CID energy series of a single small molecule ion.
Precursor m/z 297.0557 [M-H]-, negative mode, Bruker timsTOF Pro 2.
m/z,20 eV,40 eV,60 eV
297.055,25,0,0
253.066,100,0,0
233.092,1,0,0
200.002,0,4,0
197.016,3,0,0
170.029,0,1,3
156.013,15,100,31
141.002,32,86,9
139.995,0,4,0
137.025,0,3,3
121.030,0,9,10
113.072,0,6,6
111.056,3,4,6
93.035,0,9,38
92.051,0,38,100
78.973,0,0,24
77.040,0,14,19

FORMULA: C12H14N2O5S
SMILES: O=C(CNS(=O)(=O)c1ccc(C(=O)O)cc1)NC1CC1
